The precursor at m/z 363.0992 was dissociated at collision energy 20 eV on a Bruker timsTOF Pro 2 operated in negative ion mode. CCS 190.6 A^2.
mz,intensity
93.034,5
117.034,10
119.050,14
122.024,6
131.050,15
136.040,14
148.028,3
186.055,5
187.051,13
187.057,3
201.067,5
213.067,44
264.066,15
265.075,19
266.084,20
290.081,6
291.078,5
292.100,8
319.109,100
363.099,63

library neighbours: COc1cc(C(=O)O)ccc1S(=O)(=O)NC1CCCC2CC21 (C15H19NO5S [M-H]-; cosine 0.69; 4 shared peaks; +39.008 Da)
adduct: [M-H]-
candidate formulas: C20H16N2O5 (+1.5 ppm), C23H15F3O (-2.8 ppm), C15H25ClN2O2S2 (+5.2 ppm), C12H18ClF5N4O (-6.7 ppm); 132 CHNOPSFCl formulas within 10 ppm
formula: C20H16N2O5
groups: amide, nitro, benzene ring
smiles: O=C(c1cc(=O)c2ccccc2o1)N(Cc1ccc([N+](=O)[O-])cc1)C1CC1
